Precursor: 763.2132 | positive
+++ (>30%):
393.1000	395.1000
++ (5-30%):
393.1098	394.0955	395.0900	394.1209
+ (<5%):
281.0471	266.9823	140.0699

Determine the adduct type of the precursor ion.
[2M+Na]+
Determine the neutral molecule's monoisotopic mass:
370.1118
Give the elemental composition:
C17H23ClN2O3S
Structural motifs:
amide, sulfone, tertiary amine, benzene ring, aryl chloride
Structure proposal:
O=C(CN1CCS(=O)(=O)CC1)NC1(c2cccc(Cl)c2)CCCC1
Name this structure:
N-[1-(3-chlorophenyl)cyclopentyl]-2-(1,1-dioxo-1lambda6-thiomorpholin-4-yl)acetamide
MS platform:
Bruker timsTOF Pro 2
CE:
stepped 20/40/60 eV
Collision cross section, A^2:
253.8
